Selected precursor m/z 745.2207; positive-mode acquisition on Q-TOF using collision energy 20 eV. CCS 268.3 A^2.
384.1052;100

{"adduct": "[2M+Na]+", "neutral_mass": "361.1150", "formula": "C17H14F3N5O"}
